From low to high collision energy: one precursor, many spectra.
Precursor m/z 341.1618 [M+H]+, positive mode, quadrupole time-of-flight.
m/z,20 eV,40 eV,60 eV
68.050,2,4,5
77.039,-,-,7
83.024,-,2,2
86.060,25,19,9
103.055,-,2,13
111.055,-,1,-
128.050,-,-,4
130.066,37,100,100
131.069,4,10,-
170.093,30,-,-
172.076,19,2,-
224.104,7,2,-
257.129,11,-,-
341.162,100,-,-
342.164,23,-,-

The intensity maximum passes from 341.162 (C18H21N4O3+) at low energy to 130.066 (C9H8N+) at high energy.
Q: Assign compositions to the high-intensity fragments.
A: 257.129 C15H17N2O2+; 172.076 C11H10NO+; 170.093 C7H12N3O2+; 130.066 C9H8N+; 86.060 C4H8NO+
Q: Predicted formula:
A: C18H20N4O3
Q: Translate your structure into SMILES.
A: Cc1noc(C2CC(O)CN2C(=O)CCn2ccc3ccccc32)n1
Q: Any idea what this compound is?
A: 1-[(2R,4S)-4-hydroxy-2-(3-methyl-1,2,4-oxadiazol-5-yl)pyrrolidin-1-yl]-3-(1H-indol-1-yl)propan-1-one
